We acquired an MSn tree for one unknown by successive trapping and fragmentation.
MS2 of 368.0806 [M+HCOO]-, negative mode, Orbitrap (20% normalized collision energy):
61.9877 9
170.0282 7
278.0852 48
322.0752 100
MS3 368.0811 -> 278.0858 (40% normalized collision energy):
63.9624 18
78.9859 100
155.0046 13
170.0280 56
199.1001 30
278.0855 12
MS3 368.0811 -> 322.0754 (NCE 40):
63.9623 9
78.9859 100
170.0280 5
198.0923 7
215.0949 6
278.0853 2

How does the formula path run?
C16H18NO7S- -(C2H2O4)-> C14H16NO3S-
C16H18NO7S- -(CH2O2)-> C15H16NO5S-
Formula: C15H17NO5S
Smiles: CS(=O)(=O)c1cc(NC(=O)CC2C=CCC2)cc(C(=O)O)c1
